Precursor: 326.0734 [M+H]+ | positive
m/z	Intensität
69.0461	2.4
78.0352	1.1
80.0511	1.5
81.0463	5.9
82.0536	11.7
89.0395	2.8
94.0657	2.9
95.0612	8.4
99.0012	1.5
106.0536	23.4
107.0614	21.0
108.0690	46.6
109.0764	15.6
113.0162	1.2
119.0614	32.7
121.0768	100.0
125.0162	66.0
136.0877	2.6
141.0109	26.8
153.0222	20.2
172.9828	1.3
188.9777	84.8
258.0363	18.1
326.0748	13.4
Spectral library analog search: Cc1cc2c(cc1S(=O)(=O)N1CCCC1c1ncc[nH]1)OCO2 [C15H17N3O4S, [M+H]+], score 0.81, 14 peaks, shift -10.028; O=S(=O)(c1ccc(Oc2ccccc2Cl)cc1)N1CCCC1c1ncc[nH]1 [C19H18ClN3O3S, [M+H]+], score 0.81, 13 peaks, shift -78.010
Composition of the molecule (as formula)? C14H16ClN3O2S
Putative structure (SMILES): Cc1ccc(S(=O)(=O)N2CCCC2c2ncc[nH]2)c(Cl)c1
Identify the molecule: 2-[1-(2-chloro-4-methylbenzenesulfonyl)pyrrolidin-2-yl]-1H-imidazole
Which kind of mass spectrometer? Bruker timsTOF Pro 2
Which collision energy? 40 eV
CCS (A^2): 169.0
